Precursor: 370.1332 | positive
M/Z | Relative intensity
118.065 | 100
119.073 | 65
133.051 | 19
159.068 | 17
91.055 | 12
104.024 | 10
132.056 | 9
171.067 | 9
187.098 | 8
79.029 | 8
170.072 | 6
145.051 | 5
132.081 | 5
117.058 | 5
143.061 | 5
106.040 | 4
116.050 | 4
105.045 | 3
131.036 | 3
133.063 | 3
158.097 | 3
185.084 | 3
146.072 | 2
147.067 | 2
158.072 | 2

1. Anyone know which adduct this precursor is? [M+H]+
2. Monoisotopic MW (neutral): 369.1259
3. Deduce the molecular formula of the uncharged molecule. C18H19N5O2S
4. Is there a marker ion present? 91.055 = benzyl/tropylium
5. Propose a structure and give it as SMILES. N#Cc1nccnc1N1CCCC(S(=O)(=O)N2CCc3ccccc32)C1
6. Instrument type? Bruker timsTOF Pro 2
7. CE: 60 eV
8. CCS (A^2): 181.8
